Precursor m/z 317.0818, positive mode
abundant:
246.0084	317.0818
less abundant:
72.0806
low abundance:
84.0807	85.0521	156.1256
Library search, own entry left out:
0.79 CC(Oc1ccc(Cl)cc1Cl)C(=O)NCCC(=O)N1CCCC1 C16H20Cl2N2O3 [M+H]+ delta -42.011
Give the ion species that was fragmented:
[M+H]+
What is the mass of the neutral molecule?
316.0745
What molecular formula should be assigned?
C14H18Cl2N2O2
What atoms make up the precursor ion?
C14H19Cl2N2O2+
Label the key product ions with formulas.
246.0084 C10H10Cl2NO2+, 72.0806 C4H10N+
Identify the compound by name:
2-(2,4-dichlorophenoxy)-N-[2-(1-pyrrolidinyl)ethyl]acetamide
Structure, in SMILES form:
O=C(COc1ccc(Cl)cc1Cl)NCCN1CCCC1
Which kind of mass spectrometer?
Orbitrap ID-X
Which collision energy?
NCE 20%
